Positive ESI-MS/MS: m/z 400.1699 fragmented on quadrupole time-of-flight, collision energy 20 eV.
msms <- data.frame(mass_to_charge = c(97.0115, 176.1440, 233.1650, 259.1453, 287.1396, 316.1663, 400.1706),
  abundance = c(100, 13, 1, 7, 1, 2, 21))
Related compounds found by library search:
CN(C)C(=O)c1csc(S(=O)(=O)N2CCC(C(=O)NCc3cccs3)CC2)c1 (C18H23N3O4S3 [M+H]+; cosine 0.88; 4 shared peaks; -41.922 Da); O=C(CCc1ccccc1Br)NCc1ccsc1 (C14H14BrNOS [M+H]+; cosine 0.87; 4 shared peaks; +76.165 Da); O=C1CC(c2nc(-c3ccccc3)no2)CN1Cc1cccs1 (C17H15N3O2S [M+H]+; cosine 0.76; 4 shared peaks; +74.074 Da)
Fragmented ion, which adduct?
[M+H]+
neutral_monoisotopic_mass:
399.1617
Q: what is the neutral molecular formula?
C21H25N3O3S
Which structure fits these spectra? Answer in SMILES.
O=C(NCC(=O)N1CCC(Cc2ccccc2)CC1)C(=O)NCc1cccs1
Known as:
N'-[2-(4-benzylpiperidin-1-yl)-2-oxoethyl]-N-[(thiophen-2-yl)methyl]ethanediamide
